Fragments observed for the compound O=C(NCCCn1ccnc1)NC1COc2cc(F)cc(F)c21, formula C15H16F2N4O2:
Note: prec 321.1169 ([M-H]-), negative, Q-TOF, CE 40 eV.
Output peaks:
Tall, over 30% at m/z 67.0304 142.0237 169.0345 210.0736.
Medium, 5 to 30% at m/z 168.0256 190.0664 278.1153.
Short, up to 5% at m/z 129.0164 149.0295 155.0318 279.1118.
Collision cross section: 168.5
